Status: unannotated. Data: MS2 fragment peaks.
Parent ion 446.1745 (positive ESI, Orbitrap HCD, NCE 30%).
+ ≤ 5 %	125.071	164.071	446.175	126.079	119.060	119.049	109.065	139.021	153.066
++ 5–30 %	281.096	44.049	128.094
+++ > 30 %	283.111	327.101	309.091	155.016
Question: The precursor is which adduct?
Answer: [M+H]+
Question: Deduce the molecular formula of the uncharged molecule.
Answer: C22H27N3O5S
Question: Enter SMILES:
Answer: CCOc1ccccc1NC(=O)N1CC2CN(S(=O)(=O)c3ccc(C)cc3)CC(C1)O2
